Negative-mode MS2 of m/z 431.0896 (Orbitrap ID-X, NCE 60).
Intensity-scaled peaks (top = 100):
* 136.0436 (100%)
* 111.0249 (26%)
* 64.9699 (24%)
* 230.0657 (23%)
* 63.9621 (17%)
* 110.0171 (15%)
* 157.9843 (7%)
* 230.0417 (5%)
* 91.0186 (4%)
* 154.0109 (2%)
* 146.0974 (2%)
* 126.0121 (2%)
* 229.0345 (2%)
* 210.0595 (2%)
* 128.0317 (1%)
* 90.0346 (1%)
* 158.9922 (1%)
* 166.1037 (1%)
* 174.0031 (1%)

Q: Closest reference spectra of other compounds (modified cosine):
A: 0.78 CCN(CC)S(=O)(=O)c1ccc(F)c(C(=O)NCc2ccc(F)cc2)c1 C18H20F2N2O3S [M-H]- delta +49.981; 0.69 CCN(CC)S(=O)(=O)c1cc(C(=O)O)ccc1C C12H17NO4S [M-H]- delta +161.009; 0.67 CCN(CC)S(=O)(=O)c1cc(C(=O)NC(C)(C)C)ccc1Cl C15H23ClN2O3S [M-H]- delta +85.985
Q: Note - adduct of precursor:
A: [M+HCOO]-
Q: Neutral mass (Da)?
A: 386.0912
Q: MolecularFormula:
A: C17H17F3N2O3S
Q: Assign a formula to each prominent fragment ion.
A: 230.0657 C10H13FNO2S-; 157.9843 C6H3FO2S-; 136.0436 C4H10NO2S-; 64.9699 HO2S-; 63.9621 O2S-
Q: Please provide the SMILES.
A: CCC(C)NS(=O)(=O)c1ccc(F)c(C(=O)Nc2ccc(F)c(F)c2)c1
